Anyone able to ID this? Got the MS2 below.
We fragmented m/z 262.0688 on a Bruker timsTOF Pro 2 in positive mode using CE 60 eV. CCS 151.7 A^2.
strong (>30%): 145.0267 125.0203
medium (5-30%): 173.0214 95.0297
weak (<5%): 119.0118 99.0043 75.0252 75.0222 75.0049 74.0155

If [M+H]+ is correct, the neutral compound is 262.0688 - 1.0073 = 261.0615 Da.
Formula: C11H10F3NO3, +0.9 ppm, RDBE 6 (one of 27 candidates at 10 ppm).
Fragment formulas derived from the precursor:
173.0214 C8H4F3O+, loss of C3H7NO2
145.0267 C7H4F3+, loss of C4H7NO3
125.0203 C7H3F2+, loss of C4H8FNO3
95.0297 C6H4F+, loss of C5H7F2NO3
74.0155 C6H2+, loss of C5H9F3NO3
The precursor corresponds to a C11H10F3NO3 species with structure O=C(NC(C)C(=O)O)c1cc(C(F)F)ccc1F.
